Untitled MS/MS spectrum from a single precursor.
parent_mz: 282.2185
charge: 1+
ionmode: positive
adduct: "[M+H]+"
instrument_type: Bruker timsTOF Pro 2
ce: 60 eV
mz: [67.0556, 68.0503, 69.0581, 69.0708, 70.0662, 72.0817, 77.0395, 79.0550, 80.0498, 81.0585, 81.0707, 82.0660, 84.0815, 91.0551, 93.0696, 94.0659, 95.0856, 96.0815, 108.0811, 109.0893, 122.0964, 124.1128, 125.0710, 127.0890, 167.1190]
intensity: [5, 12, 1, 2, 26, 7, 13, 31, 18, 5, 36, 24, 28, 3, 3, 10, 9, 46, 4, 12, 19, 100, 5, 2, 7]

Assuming [M+H]+, what neutral mass results? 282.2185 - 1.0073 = 281.2112 Da.
6 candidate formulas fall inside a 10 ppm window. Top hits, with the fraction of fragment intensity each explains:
C8H27N9S +0.7 ppm, 15%
C15H27N3O2 +3.2 ppm, 100%
C8H24FN9O +8.7 ppm, 21%
C10H25F2N7 -9.7 ppm, 19%
The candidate C15H27N3O2 wins on explained fragment intensity; error +3.2 ppm, RDBE 4.
Assigned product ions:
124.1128 C8H14N+, loss of C7H14N2O2
96.0815 C6H10N+, loss of C9H18N2O2
84.0815 C5H10N+, loss of C10H18N2O2; tetrahydropyridinium (piperidine type)
81.0707 C6H9+, loss of C9H19N3O2
79.0550 C6H7+, loss of C9H21N3O2
Explained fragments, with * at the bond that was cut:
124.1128 *C1CCN(C2CC2)CC1
81.0707 *CC(*)(C)C1CC1
79.0550 *CC(*)(C)C1CC1
Structure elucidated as CC(CO)(NC(=O)NC1CCN(C2CC2)CC1)C1CC1; its formula is C15H27N3O2.
